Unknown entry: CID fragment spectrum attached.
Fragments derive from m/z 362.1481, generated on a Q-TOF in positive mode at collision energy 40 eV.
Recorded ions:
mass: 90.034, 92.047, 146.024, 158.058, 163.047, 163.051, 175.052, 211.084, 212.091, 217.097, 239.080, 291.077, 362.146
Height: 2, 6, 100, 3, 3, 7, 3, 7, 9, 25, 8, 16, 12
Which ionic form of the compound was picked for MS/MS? [M+Na]+
Molecular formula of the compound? C19H21N3O3
Inferred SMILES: O=C(Nc1ccccc1C(=O)N1CCCC1)c1noc2c1CCCC2
